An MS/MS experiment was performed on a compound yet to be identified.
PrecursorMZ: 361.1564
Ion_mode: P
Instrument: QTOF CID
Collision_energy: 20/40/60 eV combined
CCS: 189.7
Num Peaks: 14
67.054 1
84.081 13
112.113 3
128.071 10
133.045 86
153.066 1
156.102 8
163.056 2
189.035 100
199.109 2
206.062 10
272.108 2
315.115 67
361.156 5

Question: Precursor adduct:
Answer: [M+H]+
Question: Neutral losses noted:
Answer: C2H6O (ethanol) to 315.115
Question: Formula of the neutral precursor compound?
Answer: C19H21FN2O4
Question: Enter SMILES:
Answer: CCOC(=O)N1CCC(NC(=O)c2ccc(-c3ccc(F)cc3)o2)CC1
